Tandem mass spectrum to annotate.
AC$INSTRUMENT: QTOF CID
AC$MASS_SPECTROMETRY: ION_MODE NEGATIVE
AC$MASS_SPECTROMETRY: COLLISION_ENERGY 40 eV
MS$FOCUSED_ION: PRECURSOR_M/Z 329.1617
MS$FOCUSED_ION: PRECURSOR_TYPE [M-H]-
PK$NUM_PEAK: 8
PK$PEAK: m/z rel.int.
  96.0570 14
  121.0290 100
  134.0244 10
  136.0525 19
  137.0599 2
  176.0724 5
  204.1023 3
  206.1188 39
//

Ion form [M-H]-; neutral M computed as 329.1617 + 1.0073 = 330.1690.
There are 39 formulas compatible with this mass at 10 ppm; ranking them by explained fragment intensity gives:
C17H22N4O3 -0.6 ppm, 100%
C12H23ClN8O +1.9 ppm, 100%
C11H23N8O2P +2.5 ppm, 100%
C10H22N10OS -2.7 ppm, 100%
C13H18N10O +7.5 ppm, 100%
No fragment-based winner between C17H22N4O3 and C13H18N10O; C17H22N4O3 is assigned (-0.6 ppm, RDBE 9).
Major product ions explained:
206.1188 C12H16NO2-, loss of C5H5N3O
176.0724 C10H10NO2-, loss of C7H11N3O
136.0525 C6H6N3O-, loss of C11H15NO2
121.0290 C7H5O2-, loss of C10H16N4O
96.0570 C4H6N3-, loss of C13H15NO3
Taken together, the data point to COc1ccc2c(c1)OC(C)(C)CN(C(=O)Nc1cnn(C)c1)C2 (C17H22N4O3).
